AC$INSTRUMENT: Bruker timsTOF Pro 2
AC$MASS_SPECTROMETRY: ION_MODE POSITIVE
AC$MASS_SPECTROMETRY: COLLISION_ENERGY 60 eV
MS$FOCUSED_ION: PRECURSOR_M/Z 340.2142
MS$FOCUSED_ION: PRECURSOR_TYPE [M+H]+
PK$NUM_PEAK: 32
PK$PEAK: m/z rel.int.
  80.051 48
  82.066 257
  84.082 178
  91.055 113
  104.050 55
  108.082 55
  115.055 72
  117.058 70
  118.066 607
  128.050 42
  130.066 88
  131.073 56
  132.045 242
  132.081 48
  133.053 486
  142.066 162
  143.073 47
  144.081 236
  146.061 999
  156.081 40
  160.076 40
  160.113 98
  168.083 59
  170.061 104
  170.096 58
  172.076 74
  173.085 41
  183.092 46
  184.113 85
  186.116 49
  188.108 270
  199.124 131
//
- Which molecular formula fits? C19H25N5O
- Annotated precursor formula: C19H26N5O+
- Major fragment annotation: 146.061 C9H8NO+, 144.081 C10H10N+, 142.066 C10H8N+, 133.053 C6H5N4+, 132.045 C8H6NO+, 118.066 C8H8N+, 84.082 C5H10N+, 82.066 C5H8N+
- Putative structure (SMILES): Cc1c(C(=O)N2CC(C)Cc3ccccc32)nnn1C1CCNCC1
